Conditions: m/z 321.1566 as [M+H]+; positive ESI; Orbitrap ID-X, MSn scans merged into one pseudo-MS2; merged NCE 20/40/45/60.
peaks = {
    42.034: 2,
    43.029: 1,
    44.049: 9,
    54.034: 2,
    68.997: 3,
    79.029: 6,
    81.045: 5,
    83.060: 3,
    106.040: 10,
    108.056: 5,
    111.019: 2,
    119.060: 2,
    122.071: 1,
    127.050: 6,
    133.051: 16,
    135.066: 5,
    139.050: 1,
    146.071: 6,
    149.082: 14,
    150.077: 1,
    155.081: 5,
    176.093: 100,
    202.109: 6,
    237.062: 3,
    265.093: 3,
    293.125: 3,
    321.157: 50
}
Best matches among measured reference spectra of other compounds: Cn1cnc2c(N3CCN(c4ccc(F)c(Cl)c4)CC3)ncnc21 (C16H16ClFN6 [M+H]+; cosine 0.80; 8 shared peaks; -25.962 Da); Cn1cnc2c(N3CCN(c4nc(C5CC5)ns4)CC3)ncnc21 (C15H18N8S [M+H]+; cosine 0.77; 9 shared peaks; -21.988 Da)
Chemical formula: C16H16N8
How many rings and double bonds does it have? 13
Canonical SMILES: Cn1cnc2c(N3CCN(c4cnccc4C#N)CC3)ncnc21
Name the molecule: 3-[4-(9-methyl-9H-purin-6-yl)piperazin-1-yl]pyridine-4-carbonitrile
